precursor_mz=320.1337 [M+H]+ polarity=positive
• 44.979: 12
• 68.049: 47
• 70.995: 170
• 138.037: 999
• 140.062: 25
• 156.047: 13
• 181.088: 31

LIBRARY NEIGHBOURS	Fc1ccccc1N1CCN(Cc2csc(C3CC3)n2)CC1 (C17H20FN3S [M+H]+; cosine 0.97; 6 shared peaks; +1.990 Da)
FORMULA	C15H18FN5S
INSTRUMENT	Orbitrap ID-X
COLLISION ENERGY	45% (normalized)
